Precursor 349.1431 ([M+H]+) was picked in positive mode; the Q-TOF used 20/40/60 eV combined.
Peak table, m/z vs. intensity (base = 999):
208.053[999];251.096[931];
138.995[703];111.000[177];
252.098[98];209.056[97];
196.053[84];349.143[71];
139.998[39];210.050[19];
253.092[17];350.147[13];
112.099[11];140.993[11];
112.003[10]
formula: C17H21ClN4O2
smiles: CCc1nnc(CN2CCCN(C(=O)c3ccc(Cl)cc3)CC2)o1
